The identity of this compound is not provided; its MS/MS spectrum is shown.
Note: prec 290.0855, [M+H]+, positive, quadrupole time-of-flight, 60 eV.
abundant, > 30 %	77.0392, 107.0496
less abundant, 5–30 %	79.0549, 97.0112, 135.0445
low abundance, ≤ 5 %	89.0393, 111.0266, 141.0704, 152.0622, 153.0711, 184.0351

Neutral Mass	289.0773
Diagnostic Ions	77.0392 = phenyl
Formula	C15H15NO3S
Smiles	O=C(CCc1cccs1)NCc1ccc(C(=O)O)cc1
Name	4-{[3-(thiophen-2-yl)propanamido]methyl}benzoic acid
